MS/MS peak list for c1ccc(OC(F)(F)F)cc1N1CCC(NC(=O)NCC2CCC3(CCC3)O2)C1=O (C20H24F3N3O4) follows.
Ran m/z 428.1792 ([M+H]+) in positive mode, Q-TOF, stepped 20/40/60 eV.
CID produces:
m/z 77.039:13%;79.054:59%;91.054:15%;105.070:5%;107.086:31%;127.051:24%;190.048:23%;259.069:6%;261.085:13%;304.091:17%;410.169:27%;428.180:100%
CCS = 191.0
